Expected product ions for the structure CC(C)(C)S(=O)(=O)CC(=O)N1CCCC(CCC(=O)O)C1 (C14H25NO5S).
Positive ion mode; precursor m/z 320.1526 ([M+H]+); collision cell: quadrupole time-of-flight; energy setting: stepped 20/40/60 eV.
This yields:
320.153	8	C14H26NO5S+
302.142	6	C14H24NO4S+
264.091	18	C10H18NO5S+
246.080	24	C10H16NO4S+
200.129	100	C10H18NO3+
182.118	42	C10H16NO2+
158.118	12	C8H16NO2+
140.107	78	C8H14NO+
138.092	4	C8H12NO+
126.092	22	C7H12NO+
123.080	8	C8H11O+
97.065	7	C6H9O+
96.081	32	C6H10N+
95.086	12	C7H11+
84.080	12	C5H10N+
81.070	7	C6H9+
Ion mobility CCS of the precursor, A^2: 169.0
